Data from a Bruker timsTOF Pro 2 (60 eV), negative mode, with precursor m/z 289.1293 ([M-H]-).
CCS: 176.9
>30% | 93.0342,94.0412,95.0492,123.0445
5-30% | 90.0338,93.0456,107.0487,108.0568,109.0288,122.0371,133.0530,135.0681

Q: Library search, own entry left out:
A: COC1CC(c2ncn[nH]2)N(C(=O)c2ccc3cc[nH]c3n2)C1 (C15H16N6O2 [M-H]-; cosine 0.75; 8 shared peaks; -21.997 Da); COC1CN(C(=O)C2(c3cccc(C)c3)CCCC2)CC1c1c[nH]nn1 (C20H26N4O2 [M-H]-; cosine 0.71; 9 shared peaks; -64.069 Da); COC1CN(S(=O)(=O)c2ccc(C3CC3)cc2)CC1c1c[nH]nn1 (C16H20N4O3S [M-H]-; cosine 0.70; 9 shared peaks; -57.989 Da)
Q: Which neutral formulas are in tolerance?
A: C8H19N8O2P (-1.0 ppm), C14H21ClF2N2 (+1.5 ppm), C14H18N4O3 (-4.5 ppm), C10H22N6S2 (+6.3 ppm); 20 CHNOPSFCl formulas within 10 ppm
Q: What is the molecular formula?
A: C14H18N4O3
Q: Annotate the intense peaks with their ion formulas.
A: 135.0681 C6H7N4-; 123.0445 C7H7O2-; 108.0568 C5H6N3-; 107.0487 C7H7O-; 95.0492 C6H7O-; 94.0412 C4H4N3-; 93.0456 C5H5N2-; 93.0342 C6H5O-
Q: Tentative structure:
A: COC1CN(C(=O)c2oc(C)cc2C)CC1c1c[nH]nn1
